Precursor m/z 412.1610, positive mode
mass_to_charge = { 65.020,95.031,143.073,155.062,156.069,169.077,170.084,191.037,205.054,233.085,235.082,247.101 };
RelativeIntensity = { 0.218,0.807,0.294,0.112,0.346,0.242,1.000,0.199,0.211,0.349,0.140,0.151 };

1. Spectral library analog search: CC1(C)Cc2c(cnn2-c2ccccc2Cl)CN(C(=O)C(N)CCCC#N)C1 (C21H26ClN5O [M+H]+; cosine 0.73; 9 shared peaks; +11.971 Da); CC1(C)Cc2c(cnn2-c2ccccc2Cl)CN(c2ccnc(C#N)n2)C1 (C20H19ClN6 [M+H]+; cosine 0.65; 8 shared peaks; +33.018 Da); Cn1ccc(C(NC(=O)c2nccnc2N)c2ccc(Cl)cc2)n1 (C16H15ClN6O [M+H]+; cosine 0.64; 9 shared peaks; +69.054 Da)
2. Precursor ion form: [M+H]+
3. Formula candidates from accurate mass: C18H23F2N5O2S (-0.8 ppm), C20H24ClF2N3O2 (+2.9 ppm), C25H27Cl2N (+4.1 ppm), C11H28Cl2FN7O4 (-6.5 ppm), C14H29ClF3N3O3S (-8.0 ppm); 139 CHNOPSFCl formulas within 10 ppm
4. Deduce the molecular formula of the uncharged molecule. C20H24ClF2N3O2
5. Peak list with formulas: 169.077 C11H9N2+; 95.031 C3H5F2O+; 65.020 C2H3F2+
6. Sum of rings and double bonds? 9
7. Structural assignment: CC1(C)Cc2c(cnn2-c2ccccc2Cl)CN(C(=O)CCOCC(F)F)C1
8. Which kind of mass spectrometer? Bruker timsTOF Pro 2
9. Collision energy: 60 eV
10. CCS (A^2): 185.7
